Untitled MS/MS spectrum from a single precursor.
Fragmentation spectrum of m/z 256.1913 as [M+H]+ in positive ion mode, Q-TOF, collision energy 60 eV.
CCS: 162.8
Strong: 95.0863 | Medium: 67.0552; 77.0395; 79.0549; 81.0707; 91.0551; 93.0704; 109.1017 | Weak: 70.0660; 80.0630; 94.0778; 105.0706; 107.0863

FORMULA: C14H25NO3
GROUPS: amide, alcohol, methoxy
SMILES: COC(C)(CO)CNC(=O)CC1CC2CCC1C2
